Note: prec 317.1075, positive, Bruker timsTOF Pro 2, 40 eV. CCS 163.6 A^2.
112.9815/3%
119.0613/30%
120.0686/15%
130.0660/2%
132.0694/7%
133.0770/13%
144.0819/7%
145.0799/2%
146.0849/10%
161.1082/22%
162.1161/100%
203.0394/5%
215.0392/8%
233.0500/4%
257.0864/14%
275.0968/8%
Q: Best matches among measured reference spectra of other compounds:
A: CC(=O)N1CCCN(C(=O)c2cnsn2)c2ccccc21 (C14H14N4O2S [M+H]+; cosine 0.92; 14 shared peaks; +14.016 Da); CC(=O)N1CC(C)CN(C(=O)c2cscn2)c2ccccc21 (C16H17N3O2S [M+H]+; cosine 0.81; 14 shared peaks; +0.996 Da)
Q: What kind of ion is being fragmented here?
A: [M+H]+
Q: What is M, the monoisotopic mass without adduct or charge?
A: 316.0994
Q: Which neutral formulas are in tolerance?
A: C15H16N4O2S (+2.6 ppm), C10H22FN2O4PS (-6.2 ppm), C17H14F2N2O2 (-6.7 ppm); 60 CHNOPSFCl formulas within 10 ppm
Q: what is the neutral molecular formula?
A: C15H16N4O2S
Q: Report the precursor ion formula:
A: C15H17N4O2S+
Q: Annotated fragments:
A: 162.1161 C10H14N2+; 161.1082 C10H13N2+; 119.0613 C7H7N2+
Q: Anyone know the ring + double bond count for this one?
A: 10
Q: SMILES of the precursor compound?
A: CC(=O)N1CC(C)CN(C(=O)c2cnsn2)c2ccccc21
Q: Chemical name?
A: 1-[3-methyl-5-(1,2,5-thiadiazole-3-carbonyl)-2,3,4,5-tetrahydro-1H-1,5-benzodiazepin-1-yl]ethan-1-one
